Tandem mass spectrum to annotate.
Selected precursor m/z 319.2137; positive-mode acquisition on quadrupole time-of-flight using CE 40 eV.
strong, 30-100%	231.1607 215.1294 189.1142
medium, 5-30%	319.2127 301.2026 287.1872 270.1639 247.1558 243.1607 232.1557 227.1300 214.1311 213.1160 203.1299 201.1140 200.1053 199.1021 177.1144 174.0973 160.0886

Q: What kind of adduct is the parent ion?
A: [M+H]+
Q: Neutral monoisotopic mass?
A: 318.2056
Q: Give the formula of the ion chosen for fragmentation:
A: C17H27N4O2+
Q: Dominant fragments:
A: 231.1607 C13H19N4+, 215.1294 C12H15N4+, 189.1142 C10H13N4+
Q: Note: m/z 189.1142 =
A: C10H13N4+
Q: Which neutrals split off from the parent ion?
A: C4H8O2 (C4H8O2) to 231.1607
Q: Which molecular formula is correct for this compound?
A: C17H26N4O2
Q: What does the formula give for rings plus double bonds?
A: 7
Q: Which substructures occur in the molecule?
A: methoxy; aniline nitrogen; nitrile; morpholine
Q: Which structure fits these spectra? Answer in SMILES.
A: CCc1nnc(N2CC(COC)OC(C)(C)C2)c(C#N)c1CC
